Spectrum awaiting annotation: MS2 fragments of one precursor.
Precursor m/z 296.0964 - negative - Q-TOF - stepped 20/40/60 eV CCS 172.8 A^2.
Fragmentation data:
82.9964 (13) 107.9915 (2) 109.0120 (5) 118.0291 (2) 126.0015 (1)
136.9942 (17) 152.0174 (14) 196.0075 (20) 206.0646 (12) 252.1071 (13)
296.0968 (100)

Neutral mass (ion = [M-H]-): 296.0964 + 1.0073 = 297.1037 Da.
Formula: C14H19NO4S, +0.7 ppm, RDBE 6 (one of 33 candidates at 10 ppm).
My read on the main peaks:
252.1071 C13H18NO2S-, loss of carbon dioxide (CO2)
196.0075 C8H6NO3S-, loss of C6H12O
152.0174 C7H6NOS-, loss of C7H12O3
136.9942 C6H3NOS-, loss of C8H15O3
82.9964 C4H3S-, loss of C10H15NO4
Fragments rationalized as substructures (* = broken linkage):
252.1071 *C1(NC(=O)c2ccsc2)CC(OCC)C1(C)C
196.0075 *CC(*)(NC(=O)c1ccsc1)C(=O)O
82.9964 *c1ccsc1
Note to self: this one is CCOC1CC(NC(=O)c2ccsc2)(C(=O)O)C1(C)C, C14H19NO4S.
Stereoisomers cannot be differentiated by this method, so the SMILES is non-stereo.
